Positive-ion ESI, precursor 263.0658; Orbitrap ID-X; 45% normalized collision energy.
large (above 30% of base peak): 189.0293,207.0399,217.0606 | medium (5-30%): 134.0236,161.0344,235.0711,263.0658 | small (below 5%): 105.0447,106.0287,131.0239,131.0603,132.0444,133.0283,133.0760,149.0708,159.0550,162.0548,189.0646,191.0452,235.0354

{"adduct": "[M+H]+", "neutral_mass": "262.0590", "fragments": "235.0711 C11H11N2O4+; 217.0606 C11H9N2O3+; 207.0399 C9H7N2O4+; 189.0293 C9H5N2O3+; 161.0344 C8H5N2O2+", "formula": "C12H10N2O5", "class": "Diazanaphthalenes / Benzodiazines", "name": "cinoxacin", "smiles": "CCn1nc(C(=O)O)c(=O)c2cc3c(cc21)OCO3"}
